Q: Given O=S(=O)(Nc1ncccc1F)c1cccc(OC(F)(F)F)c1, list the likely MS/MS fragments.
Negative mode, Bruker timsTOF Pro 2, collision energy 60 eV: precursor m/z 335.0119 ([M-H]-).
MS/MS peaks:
strong (>30%): 84.9912 111.0363
medium (5-30%): 74.0045 89.0150 90.0224 91.0306 109.0212 165.0455
